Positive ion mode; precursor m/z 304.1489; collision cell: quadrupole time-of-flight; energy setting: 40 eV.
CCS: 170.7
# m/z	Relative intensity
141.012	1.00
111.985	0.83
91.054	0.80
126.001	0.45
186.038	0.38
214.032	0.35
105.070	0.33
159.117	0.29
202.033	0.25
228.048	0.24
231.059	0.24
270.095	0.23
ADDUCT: [M+H]+
FORMULA: C16H21N3OS
SMILES: CC(C)(CNC(=O)c1csc(CN)n1)Cc1ccccc1
